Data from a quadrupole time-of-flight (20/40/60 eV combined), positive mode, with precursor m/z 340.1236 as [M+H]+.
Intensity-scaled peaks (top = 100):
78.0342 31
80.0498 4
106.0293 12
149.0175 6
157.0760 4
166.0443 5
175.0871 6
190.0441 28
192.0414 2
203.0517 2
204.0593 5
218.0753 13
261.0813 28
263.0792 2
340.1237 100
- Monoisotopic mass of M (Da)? 339.1154
- Any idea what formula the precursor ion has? C17H18N5OS+
- Assign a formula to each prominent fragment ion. 261.0813 C12H13N4OS+; 190.0441 C9H8N3S+; 78.0342 C5H4N+
- Going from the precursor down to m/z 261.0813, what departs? C5H5N
- Best-fit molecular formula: C17H17N5OS
- Total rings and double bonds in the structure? 12
- Which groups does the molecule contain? amide; pyridine; pyrrolidine; thiophene; pyrimidine
- Name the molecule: N-{6-methylthieno[2,3-d]pyrimidin-4-yl}-1-(pyridine-2-carbonyl)pyrrolidin-3-amine
- Which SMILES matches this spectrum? Cc1cc2c(NC3CCN(C(=O)c4ccccn4)C3)ncnc2s1
